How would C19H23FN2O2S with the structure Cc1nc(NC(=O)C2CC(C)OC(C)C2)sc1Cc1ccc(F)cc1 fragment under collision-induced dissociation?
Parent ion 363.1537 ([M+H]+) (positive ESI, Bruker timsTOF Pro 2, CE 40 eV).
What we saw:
m/z | 249.051 | 223.071 | 109.045 | 95.086
Rel. Int. | 20 | 100 | 5 | 3
CCS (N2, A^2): 191.0
